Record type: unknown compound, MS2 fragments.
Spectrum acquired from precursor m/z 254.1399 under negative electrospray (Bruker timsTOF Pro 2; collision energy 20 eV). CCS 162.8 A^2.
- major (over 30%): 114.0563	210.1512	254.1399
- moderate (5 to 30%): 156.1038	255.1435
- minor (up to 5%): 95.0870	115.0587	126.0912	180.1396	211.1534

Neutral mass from [M-H]-: 254.1399 + 1.0073 = 255.1472 Da.
Got 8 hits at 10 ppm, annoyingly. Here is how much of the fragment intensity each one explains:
C13H21NO4 +0.5 ppm, 85%
C10H22FNO5 -4.0 ppm, 27%
C7H22N5O3P +4.5 ppm, 49%
C11H18FN5O -9.3 ppm, 6%
Fragment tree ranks C13H21NO4 first (+0.5 ppm, RDBE 4).
Subformula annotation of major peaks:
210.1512 C12H20NO2-, loss of carbon dioxide (CO2)
180.1396 C11H18NO-, loss of C2H2O3
156.1038 C8H14NO2-, loss of C5H6O2
114.0563 C5H8NO2-, loss of C8H12O2
Structure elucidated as O=C(O)C1CCN(C(=O)CCC2CCOCC2)C1; its formula is C13H21NO4.
